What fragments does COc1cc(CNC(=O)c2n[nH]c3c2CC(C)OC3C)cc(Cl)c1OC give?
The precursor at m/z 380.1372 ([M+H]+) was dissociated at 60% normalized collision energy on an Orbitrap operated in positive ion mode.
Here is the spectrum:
strong (>30%): 95.0489 185.0362
medium (5-30%): 77.0383 79.0539 105.0444 107.0489 120.0203 135.0438 138.0309 141.0099 169.0050
weak (<5%): 53.0384 92.0254 142.0178 170.0129 197.0919
